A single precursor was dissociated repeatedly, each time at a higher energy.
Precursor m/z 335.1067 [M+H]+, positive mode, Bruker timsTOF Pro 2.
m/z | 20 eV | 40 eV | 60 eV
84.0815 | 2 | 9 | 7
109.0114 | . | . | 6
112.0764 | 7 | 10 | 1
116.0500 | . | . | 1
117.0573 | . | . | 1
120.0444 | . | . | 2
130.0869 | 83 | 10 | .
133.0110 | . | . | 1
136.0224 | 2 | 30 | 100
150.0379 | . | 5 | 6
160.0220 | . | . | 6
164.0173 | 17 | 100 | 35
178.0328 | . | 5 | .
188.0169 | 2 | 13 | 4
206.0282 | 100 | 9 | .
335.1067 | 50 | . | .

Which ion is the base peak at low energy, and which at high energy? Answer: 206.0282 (C10H8NO2S+) and 136.0224 (C7H6NS+), respectively.
Assign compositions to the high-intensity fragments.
206.0282 C10H8NO2S+; 188.0169 C10H6NOS+; 164.0173 C8H6NOS+; 136.0224 C7H6NS+; 130.0869 C6H12NO2+
Which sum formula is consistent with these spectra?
C16H18N2O4S
Can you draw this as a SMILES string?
CC1(C(=O)O)CCN(C(=O)CC2Sc3ccccc3NC2=O)C1
